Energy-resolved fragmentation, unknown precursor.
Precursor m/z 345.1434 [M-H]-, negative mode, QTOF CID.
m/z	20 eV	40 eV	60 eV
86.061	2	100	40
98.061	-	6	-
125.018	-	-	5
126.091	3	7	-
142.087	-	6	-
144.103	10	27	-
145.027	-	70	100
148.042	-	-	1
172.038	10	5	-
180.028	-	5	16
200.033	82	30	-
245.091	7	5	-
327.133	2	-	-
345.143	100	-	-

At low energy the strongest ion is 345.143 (C16H20F3N2O3-), but at high energy 145.027 (C7H4F3-) outgrows it.
{"formula": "C16H21F3N2O3", "smiles": "CN(CC1(O)CCOCC1)C(=O)NCc1ccc(C(F)(F)F)cc1", "name": "3-[(4-hydroxyoxan-4-yl)methyl]-3-methyl-1-{[4-(trifluoromethyl)phenyl]methyl}urea"}
